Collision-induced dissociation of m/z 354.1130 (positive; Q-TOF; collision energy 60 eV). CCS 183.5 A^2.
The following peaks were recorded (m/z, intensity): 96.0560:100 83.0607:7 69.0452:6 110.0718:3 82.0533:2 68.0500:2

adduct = [M+H]+
neutral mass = 353.1045
formula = C15H19N3O5S
precursor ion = C15H20N3O5S+
fragments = 110.0718 C5H8N3+; 96.0560 C4H6N3+; 83.0607 C4H7N2+; 69.0452 C3H5N2+
rdbe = 8
groups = carboxylic acid; methoxy; sulfonamide; benzene ring; pyrazole
smiles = COc1cc(C)c(S(=O)(=O)NC(C(=O)O)c2ccnn2C)cc1C
name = 2-(4-methoxy-2,5-dimethylbenzenesulfonamido)-2-(1-methyl-1H-pyrazol-5-yl)acetic acid
